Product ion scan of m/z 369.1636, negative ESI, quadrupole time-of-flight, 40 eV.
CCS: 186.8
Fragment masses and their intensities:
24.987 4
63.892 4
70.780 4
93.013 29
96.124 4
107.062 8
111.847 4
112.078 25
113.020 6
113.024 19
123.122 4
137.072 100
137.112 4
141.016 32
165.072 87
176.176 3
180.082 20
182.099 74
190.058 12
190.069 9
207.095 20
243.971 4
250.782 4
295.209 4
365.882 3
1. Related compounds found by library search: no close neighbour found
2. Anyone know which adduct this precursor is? [M+HCOO]-
3. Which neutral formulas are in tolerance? C17H22F2N2O2 (+1.4 ppm), C14H29ClN2O2S (+4.8 ppm), C13H29N2O3PS (+5.4 ppm), C11H25ClN6O3 (-7.0 ppm), C15H21F5N2 (+9.0 ppm); 32 CHNOPSFCl formulas within 10 ppm
4. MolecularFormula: C17H22F2N2O2
5. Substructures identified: alcohol; urea; benzene ring; aryl fluoride
6. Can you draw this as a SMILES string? CCCC(NC(=O)NC1C=CC(CO)C1)c1ccc(F)cc1F
